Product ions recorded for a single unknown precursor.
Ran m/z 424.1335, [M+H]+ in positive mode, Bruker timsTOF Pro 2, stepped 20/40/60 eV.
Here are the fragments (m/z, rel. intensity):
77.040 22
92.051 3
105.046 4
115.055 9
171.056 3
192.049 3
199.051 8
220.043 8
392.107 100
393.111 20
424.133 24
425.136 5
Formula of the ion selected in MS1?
C22H22N3O4S+
Give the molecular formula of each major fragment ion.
392.107 C21H18N3O3S+; 220.043 C11H10NO2S+; 199.051 C11H7N2O2+; 77.040 C6H5+
Formula:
C22H21N3O4S
Functional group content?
ester, amide, methoxy, benzene ring, thiophene
Top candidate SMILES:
c1ccc(-n2nc(C(=O)Nc3sc4c(c3C(=O)OC)CCCCC4)ccc2=O)cc1
Can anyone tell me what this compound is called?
methyl 2-(6-oxo-1-phenyl-1,6-dihydropyridazine-3-amido)-4H,5H,6H,7H,8H-cyclohepta[b]thiophene-3-carboxylate
